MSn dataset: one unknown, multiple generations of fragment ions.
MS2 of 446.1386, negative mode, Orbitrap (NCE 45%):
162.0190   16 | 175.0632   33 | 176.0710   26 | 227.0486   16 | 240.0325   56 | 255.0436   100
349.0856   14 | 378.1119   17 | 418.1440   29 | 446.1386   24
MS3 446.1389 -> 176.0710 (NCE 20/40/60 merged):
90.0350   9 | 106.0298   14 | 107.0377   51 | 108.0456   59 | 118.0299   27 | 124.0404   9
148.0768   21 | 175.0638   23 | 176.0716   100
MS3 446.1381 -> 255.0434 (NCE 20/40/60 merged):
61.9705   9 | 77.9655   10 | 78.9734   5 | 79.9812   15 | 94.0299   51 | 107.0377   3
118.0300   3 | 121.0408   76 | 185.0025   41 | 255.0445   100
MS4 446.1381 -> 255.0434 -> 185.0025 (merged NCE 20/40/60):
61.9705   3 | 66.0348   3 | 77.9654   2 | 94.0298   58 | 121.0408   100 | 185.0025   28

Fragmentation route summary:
C21H24N3O6S- -(C11H14N2O4S)-> C10H10NO2-
C21H24N3O6S- -(C11H13NO2)-> C10H11N2O4S- -(C4H6O)-> C6H5N2O3S-
{"adduct": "[M-H]-", "formula": "C21H25N3O6S", "smiles": "CCC1Oc2ccc(S(=O)(=O)N3CCC(C(=O)NCc4ccco4)CC3)cc2NC1=O", "name": "1-[(2-ETHYL-3-OXO-3,4-DIHYDRO-2H-1,4-BENZOXAZIN-6-YL)SULFONYL]-N-[(FURAN-2-YL)METHYL]PIPERIDINE-4-CARBOXAMIDE"}
